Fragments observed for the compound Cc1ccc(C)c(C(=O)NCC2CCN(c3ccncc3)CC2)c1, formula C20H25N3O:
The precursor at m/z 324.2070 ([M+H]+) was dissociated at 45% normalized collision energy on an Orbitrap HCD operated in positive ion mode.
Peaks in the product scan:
strong (>30%): 133.0643
medium (5-30%): 105.0694 123.0800 324.2075
weak (<5%): 175.1228
